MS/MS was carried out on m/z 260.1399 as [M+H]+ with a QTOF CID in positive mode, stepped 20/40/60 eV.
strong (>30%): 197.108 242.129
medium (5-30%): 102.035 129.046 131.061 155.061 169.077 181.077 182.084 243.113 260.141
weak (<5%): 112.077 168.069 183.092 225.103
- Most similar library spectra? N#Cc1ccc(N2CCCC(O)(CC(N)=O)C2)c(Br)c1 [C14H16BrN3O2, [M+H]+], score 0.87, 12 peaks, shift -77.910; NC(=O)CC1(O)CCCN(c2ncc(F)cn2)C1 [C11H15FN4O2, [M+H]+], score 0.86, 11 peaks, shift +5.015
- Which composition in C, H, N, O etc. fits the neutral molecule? C14H17N3O2
- Which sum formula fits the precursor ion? C14H18N3O2+
- What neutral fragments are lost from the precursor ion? H2O (water) to 242.129
- Give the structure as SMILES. c1cc(C#N)ccc1N1CCCC(O)(CC(N)=O)C1
